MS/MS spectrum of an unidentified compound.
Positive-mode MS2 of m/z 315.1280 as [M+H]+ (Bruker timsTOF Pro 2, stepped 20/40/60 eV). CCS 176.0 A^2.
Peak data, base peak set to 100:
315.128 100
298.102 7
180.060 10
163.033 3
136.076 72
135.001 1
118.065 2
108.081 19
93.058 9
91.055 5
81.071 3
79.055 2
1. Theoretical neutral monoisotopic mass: 314.1201
2. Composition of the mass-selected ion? C16H19N4OS+
3. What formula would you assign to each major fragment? 180.060 C8H10N3S+, 136.076 C8H10NO+, 108.081 C7H10N+
4. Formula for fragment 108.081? C7H10N+
5. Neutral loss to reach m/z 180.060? C8H9NO
6. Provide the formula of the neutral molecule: C16H18N4OS
7. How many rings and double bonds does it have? 10
8. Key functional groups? aniline nitrogen, pyridine, thiophene, pyrimidine
9. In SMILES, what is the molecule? CCc1nc(NCc2[nH]cc(C)c(=O)c2C)c2ccsc2n1
